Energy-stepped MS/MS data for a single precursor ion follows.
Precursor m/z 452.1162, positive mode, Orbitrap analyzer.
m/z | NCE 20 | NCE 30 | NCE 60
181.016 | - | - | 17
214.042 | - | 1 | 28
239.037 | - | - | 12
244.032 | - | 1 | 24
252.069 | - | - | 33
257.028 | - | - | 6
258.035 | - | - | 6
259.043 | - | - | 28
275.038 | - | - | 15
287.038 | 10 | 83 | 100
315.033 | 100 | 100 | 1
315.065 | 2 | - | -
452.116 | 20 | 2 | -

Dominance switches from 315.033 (C16H9ClFN2O2+) to 287.038 (C15H9ClFN2O+) across the collision energy range.
How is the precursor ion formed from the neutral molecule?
[M+H]+
Provide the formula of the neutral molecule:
C24H19ClFN3O3
Inferred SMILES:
CCOc1ccccc1NC(=O)Cn1c(=O)nc(-c2ccccc2F)c2cc(Cl)ccc21
